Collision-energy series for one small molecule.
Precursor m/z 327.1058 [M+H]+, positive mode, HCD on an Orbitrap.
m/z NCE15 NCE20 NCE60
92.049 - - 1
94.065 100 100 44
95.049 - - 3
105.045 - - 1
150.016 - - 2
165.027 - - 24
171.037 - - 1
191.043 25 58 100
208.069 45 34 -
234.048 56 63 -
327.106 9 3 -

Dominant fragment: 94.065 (C6H8N+) at low energy, 191.043 (C7H6F3N2O+) at high energy.
Best-fit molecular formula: C14H13F3N4O2. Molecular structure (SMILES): O=C(NCCn1nc(C(F)(F)F)ccc1=O)Nc1ccccc1.
